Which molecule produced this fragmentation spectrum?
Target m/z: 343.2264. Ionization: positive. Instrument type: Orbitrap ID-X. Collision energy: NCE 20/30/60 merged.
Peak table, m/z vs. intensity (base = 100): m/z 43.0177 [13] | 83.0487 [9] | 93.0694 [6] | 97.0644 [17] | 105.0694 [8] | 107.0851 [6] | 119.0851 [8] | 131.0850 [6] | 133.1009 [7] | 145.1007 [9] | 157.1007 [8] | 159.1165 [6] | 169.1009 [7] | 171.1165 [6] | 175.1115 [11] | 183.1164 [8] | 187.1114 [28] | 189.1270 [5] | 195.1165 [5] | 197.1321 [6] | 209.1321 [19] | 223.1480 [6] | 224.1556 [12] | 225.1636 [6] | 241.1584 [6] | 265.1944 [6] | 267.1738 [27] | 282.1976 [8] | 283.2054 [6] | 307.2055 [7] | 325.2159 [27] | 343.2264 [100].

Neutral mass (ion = [M+H]+): 343.2264 - 1.0073 = 342.2191 Da.
Tolerance 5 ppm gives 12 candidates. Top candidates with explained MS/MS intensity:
C12H28F2N6O3 +0.1 ppm, 57%
C22H30O3 -1.1 ppm, 98%
C13H32FN4O3P -1.4 ppm, 50%
C16H31N4O2P +1.9 ppm, 60%
C15H27FN6O2 +3.4 ppm, 66%
Assigned: C22H30O3; ppm error -1.1; rings + double bonds 8.
Fragment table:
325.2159 C22H29O2+, loss of water (H2O)
267.1738 C19H23O+, loss of C3H8O2
224.1556 C17H20+, loss of C5H11O3
209.1321 C16H17+, loss of C6H14O3
187.1114 C13H15O+, loss of C9H16O2
175.1115 C12H15O+, loss of C10H16O2
97.0644 C6H9O+, loss of C16H22O2
83.0487 C5H7O+, loss of C17H24O2
43.0177 C2H3O+, loss of C20H28O2
Likely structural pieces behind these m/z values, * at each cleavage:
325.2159 *C1(C(C)=O)CCC2C3C=C(C)C4=CC(=O)CCC4(C)C3CCC21C
267.1738 *CCC1C2C=C(C)C3=CC(=O)CCC3(C)C2CCC1(*)C
187.1114 *CC1C(*)C=C(C)C2=CC(=O)CCC21C
175.1115 *C1C=C(C)C2=CC(=O)CCC2(C)C1*
To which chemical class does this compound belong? Steroids and steroid derivatives / Pregnane steroids
Result: megestrol | C22H30O3 | CC(=O)C1(O)CCC2C3C=C(C)C4=CC(=O)CCC4(C)C3CCC21C
